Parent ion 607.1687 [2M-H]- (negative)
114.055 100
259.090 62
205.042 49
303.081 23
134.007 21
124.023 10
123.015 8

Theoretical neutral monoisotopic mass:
304.0882
Elemental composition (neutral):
C15H16N2O3S
Can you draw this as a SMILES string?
O=C(O)C1CCN(C(=O)CCc2nc3ccccc3s2)C1
Instrument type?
Bruker timsTOF Pro 2
CE:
60 eV
CCS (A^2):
236.2
